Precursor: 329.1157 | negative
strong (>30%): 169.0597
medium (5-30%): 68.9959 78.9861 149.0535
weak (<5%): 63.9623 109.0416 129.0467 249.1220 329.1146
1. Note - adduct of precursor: [M-H]-
2. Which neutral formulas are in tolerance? C12H21F3N2O3S (+1.4 ppm), C8H20F2N8S2 (+2.8 ppm), C10H18F4N6S (-6.1 ppm), C20H20F2S (-7.3 ppm); 60 CHNOPSFCl formulas within 10 ppm
3. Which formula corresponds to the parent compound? C12H21F3N2O3S
4. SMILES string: N(C)(CC(=O)NCC(F)(F)F)C1CCCCC1S(C)(=O)=O
5. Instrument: Bruker timsTOF Pro 2
6. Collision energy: stepped 20/40/60 eV
7. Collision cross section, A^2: 167.2
